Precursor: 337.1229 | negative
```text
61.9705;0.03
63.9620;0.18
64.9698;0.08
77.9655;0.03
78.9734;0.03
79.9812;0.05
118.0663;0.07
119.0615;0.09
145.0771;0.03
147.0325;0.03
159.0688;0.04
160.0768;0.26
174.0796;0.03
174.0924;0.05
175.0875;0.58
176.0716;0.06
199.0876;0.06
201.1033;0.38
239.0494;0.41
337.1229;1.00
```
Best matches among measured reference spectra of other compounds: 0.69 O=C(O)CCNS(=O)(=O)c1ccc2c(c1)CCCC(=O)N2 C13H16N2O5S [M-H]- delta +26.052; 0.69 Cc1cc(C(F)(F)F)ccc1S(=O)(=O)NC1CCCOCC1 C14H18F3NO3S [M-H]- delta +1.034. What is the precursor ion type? [M-H]-. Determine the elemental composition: C16H22N2O4S. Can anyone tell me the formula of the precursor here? C16H21N2O4S-. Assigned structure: O=C1CCCc2cc(S(=O)(=O)NC3CCC(O)CC3)ccc2N1. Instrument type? Orbitrap ID-X, MSn scans merged into one pseudo-MS2. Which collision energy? stepped or merged NCE 20/40/60.
